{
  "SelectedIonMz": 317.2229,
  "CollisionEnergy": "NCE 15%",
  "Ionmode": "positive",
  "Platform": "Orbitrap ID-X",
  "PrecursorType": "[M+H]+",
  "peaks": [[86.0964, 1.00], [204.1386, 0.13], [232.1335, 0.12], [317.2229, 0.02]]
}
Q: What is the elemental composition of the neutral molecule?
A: C19H28N2O2
Q: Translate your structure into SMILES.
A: CC(C)CC(NC(=O)Cc1ccccc1)C(=O)N1CCCCC1
